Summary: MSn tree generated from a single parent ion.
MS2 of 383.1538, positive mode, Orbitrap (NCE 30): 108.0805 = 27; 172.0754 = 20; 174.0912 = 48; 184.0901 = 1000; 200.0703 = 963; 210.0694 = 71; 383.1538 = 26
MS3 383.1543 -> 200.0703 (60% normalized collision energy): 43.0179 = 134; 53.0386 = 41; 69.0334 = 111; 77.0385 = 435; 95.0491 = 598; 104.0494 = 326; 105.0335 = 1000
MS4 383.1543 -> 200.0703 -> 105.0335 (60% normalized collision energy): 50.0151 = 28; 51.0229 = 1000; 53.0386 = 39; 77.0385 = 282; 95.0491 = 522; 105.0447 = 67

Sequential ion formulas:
C20H23N4O2S+ -(C8H13N3S)-> C12H10NO2+
How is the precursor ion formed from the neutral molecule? [M+H]+. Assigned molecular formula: C20H22N4O2S. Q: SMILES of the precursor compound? C(=O)(Cc1nc(-c2ccccc2)oc1C)Nc1ncc(C2CCNCC2)s1.
